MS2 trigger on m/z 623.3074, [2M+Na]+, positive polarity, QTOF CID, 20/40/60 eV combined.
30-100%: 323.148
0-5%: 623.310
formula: C16H20N4O2
